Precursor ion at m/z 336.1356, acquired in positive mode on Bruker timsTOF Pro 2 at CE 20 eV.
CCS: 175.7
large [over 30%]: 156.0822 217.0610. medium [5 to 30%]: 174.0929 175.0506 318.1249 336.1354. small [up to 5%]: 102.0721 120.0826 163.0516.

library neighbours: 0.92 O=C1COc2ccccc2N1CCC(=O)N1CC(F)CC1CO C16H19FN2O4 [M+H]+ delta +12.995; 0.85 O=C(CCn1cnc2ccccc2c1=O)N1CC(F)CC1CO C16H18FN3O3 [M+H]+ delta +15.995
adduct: [M+H]+
neutral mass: 335.1281
formula: C16H18FN3O4
fragments: 318.1249 C16H17FN3O3+; 217.0610 C11H9N2O3+; 175.0506 C9H7N2O2+; 174.0929 C8H13FNO2+; 156.0822 C8H11FNO+
smiles: O=C(CCn1c(=O)[nH]c(=O)c2ccccc21)N1CC(F)CC1CO
name: 1-{3-[(2S,4S)-4-fluoro-2-(hydroxymethyl)pyrrolidin-1-yl]-3-oxopropyl}-1,2,3,4-tetrahydroquinazoline-2,4-dione
